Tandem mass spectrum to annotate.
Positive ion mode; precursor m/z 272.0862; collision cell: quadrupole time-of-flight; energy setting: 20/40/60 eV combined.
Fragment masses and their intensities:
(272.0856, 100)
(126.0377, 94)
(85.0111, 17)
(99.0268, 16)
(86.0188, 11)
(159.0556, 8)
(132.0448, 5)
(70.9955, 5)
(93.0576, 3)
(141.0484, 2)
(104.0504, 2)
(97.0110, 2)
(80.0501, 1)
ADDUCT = [M+H]+
NEUTRAL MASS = 271.0779
FORMULA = C14H13N3OS
GROUPS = benzene ring, thiazole
SMILES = CCc1csc(Cn2ncc3ccccc3c2=O)n1
